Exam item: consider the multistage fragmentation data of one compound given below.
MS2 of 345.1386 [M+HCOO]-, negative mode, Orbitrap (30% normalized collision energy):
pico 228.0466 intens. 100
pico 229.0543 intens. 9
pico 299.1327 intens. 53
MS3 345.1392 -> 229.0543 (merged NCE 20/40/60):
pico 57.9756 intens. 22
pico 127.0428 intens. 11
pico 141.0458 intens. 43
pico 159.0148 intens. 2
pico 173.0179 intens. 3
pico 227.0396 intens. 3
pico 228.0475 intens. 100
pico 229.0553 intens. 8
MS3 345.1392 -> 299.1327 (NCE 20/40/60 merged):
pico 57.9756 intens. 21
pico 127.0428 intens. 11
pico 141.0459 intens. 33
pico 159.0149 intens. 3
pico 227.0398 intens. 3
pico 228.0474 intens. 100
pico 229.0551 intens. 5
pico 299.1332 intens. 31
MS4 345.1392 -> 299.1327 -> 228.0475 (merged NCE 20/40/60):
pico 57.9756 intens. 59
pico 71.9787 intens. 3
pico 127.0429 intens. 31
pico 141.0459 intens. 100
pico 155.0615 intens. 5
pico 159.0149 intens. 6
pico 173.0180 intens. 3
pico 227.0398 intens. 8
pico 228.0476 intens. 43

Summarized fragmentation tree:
C17H21N4O2S- -(C6H12O2)-> C11H9N4S-
C17H21N4O2S- -(CH2O2)-> C16H19N4S- -(C5H11)-> C11H8N4S-
Formula: C16H20N4S
Smiles: CC(C)CCSc1nnc(-c2c[nH]c3ccccc23)n1C
